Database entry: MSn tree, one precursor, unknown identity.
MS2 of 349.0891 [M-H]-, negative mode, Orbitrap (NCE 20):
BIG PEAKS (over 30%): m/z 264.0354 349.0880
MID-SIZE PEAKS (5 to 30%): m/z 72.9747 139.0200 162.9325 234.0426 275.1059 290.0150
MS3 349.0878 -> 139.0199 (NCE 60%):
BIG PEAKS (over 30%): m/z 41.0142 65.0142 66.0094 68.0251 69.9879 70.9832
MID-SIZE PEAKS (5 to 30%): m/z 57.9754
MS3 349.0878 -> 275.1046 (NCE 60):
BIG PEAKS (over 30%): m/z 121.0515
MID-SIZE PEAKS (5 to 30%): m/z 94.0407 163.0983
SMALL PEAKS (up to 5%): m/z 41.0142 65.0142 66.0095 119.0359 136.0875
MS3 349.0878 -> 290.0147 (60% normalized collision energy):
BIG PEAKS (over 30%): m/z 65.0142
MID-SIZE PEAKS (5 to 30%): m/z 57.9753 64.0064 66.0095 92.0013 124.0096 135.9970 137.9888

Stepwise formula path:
C16H18ClN4OS- -(C3H9N)-> C13H9ClN3OS-
formula: C16H19ClN4OS
smiles: CCCNC(=O)CSc1cc(NCc2ccc(Cl)cc2)ncn1
